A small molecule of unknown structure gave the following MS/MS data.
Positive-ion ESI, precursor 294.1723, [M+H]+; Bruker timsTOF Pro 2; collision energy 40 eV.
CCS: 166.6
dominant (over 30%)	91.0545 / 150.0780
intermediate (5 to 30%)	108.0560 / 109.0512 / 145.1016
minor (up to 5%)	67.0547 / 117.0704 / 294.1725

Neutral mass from [M+H]+: 294.1723 - 1.0073 = 293.1650 Da.
The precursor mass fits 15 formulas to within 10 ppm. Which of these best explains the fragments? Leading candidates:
C14H20FN5O -0.6 ppm, 100%
C17H19N5 +3.3 ppm, 100%
C14H23N5S -8.2 ppm, 100%
Candidate C17H19N5 preferred (+3.3 ppm, RDBE 11); candidates such as C14H23N5S achieve the same coverage only with more heteroatom kinds.
With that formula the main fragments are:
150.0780 C6H8N5+, loss of C11H12
145.1016 C11H13+, loss of C6H7N5
91.0545 C7H7+, loss of C10H13N5; benzyl/tropylium
67.0547 C5H7+, loss of C12H13N5
Structural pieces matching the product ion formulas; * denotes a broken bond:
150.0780 *Nc1cc(C)nc2ncnn12
145.1016 *C1CCCC1c1ccccc1
91.0545 *C(*)c1ccccc1
67.0547 *C1CCCC1*
The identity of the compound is Cc1cc(NC2CCCC2c2ccccc2)n2ncnc2n1, formula C17H19N5.
